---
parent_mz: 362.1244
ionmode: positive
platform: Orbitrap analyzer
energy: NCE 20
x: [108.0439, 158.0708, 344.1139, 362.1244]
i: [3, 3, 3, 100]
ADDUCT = [M+H]+
CANDIDATE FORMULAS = C19H15N5O3 (-1.0 ppm), C11H17ClFN9O2 (-1.8 ppm), C12H20F4N3O3P (-2.0 ppm), C10H23N3O9S (+4.5 ppm); 43 CHNOPSFCl formulas within 5 ppm
FORMULA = C19H15N5O3
PRECURSOR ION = C19H16N5O3+
GROUPS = amide; imide; benzene ring; pyridine; imidazole
SMILES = O=C(CN1C(=O)c2ccccc2C1=O)NCc1cccnc1-n1ccnc1
